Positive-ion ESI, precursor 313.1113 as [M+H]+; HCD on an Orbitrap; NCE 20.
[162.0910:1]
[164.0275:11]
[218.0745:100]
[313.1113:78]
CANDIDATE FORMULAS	C8H17F5N4OS (-1.0 ppm), C16H16N4OS (-1.5 ppm), C8H18ClFN8S (-2.4 ppm), C9H13FN10S (+3.5 ppm); 23 CHNOPSFCl formulas within 5 ppm
FORMULA	C16H16N4OS
NAME	2-[(1-{thieno[2,3-d]pyrimidin-4-yl}pyrrolidin-3-yl)methoxy]pyridine
SMILES	c1ccc(OCC2CCN(c3ncnc4sccc34)C2)nc1
